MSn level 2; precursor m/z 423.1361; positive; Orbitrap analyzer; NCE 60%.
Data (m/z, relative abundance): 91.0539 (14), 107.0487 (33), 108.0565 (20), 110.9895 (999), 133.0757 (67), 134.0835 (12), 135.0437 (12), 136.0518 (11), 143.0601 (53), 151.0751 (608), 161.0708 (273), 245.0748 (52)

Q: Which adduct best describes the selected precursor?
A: [M+H]+
Q: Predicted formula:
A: C23H22N2O4S
Q: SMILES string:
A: C1CN(C(=O)c2cccs2)c2cc(NC(=O)Cc3ccc(OC)c(OC)c3)ccc21
